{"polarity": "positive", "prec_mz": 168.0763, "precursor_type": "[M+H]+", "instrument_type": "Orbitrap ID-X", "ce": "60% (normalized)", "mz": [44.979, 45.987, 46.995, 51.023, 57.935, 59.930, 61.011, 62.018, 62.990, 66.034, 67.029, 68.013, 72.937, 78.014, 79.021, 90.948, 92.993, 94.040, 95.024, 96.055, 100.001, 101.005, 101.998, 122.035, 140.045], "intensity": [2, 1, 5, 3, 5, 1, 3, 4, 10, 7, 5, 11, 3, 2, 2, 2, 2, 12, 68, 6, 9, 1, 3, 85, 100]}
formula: C7H9N3O2
smiles: N1CCCn2ncc(C(=O)O)c21
